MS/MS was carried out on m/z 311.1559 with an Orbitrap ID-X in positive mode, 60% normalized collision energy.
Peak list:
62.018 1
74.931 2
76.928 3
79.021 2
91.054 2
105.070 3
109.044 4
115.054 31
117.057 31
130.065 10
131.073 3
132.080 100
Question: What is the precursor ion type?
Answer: [M+H-H2O]+
Question: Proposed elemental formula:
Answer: C19H21FN2O2
Question: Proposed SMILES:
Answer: CC(Cc1ccccc1F)NC(=O)NC1Cc2ccccc2C1O
Question: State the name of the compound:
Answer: rac-1-[1-(2-fluorophenyl)propan-2-yl]-3-[(1R,2R)-1-hydroxy-2,3-dihydro-1H-inden-2-yl]urea
